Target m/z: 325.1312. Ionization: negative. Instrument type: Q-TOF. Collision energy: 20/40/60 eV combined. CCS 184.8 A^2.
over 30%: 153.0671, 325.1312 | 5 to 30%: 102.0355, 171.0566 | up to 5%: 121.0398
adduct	[M-H]-
formula	C17H18N4O3
fragments	171.0566 C10H7N2O-, 153.0671 C7H9N2O2-, 121.0398 C6H5N2O-, 102.0355 C7H4N-
smiles	COCCn1nc(C(=O)NC(C)c2ccc(C#N)cc2)ccc1=O
